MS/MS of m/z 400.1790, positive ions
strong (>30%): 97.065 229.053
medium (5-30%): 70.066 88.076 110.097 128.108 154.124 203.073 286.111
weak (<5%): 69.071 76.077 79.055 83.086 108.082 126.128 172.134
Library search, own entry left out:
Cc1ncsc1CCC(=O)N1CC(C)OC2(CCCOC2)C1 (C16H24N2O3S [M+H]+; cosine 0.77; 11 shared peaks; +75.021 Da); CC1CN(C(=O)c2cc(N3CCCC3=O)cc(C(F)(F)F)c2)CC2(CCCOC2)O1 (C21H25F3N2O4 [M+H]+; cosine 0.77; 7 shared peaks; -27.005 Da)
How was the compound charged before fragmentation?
[M+H]+
Candidate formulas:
C20H22FN5O3 (+2.6 ppm), C21H31Cl2NO2 (-3.7 ppm), C20H30FNO2S2 (+3.8 ppm), C17H32ClFNO4P (-6.1 ppm), C20H27F2NO3S (+9.4 ppm); 89 CHNOPSFCl formulas within 10 ppm
Which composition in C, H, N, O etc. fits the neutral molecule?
C20H22FN5O3
Precursor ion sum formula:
C20H23FN5O3+
Annotated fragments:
229.053 C11H6FN4O+; 128.108 C7H14NO+; 97.065 C6H9O+
DBE:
12
Identify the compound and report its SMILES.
CC1CN(C(=O)Nc2ccn(-c3ccc(C#N)cc3F)n2)CC2(CCOC2C)O1
MS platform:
Bruker timsTOF Pro 2
Energy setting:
40 eV
Collision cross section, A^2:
203.0
